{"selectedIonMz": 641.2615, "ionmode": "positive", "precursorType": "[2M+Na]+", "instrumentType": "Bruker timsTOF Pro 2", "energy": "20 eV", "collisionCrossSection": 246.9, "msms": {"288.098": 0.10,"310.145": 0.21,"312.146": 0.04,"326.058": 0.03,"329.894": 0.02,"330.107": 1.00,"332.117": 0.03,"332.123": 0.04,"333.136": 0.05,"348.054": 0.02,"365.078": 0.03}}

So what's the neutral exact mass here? 309.1365. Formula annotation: C19H19NO3. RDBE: 11. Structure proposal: Cc1cccc(C2(C(=O)NCc3ccc(C(=O)O)cc3)CC2)c1.
